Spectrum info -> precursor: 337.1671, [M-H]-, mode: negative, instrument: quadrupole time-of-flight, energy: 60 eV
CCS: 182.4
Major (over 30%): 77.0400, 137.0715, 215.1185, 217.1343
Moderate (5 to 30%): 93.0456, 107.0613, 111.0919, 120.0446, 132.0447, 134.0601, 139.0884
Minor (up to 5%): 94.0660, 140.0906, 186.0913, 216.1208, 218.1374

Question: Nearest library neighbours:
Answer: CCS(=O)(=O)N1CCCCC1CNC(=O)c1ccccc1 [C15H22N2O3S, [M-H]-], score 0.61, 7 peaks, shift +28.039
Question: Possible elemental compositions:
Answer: C19H22N4O2 (+0.3 ppm), C14H22F4N4O (+4.1 ppm), C7H19F5N10 (+8.7 ppm); 36 CHNOPSFCl formulas within 10 ppm
Question: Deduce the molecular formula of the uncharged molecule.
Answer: C19H22N4O2
Question: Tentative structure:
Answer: O=C(NCC1CCCCN1C(=O)Nc1cccnc1)c1ccccc1
